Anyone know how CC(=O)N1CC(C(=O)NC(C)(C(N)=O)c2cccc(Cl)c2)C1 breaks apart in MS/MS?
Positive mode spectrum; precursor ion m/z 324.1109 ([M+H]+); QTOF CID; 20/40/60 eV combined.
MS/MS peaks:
over 30%: 154.0426 [C8H9ClN+] 279.0899 [C14H16ClN2O2+]
5 to 30%: 84.0447 [C4H6NO+] 137.0158 [C8H6Cl+] 208.0529 [C11H11ClNO+] 220.0527 [C12H11ClNO+] 307.0851 [C15H16ClN2O3+]
up to 5%: 125.0162 [C7H6Cl+] 126.0565 [C6H8NO2+] 238.0626 [C12H13ClNO2+]
CCS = 179.6
